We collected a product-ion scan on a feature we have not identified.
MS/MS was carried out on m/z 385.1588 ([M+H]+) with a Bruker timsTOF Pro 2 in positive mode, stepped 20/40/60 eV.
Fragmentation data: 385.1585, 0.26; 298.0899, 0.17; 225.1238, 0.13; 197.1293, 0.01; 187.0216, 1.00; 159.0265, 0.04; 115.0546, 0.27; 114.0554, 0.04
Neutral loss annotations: C4H9NO (morpholine) to 298.0899. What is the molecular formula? C21H24N2O3S. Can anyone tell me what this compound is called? 4-[1-(5-phenylthiophene-2-carbonyl)piperidine-3-carbonyl]morpholine. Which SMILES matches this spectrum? C1(C(=O)N2CCOCC2)CCCN(C(=O)c2ccc(-c3ccccc3)s2)C1.
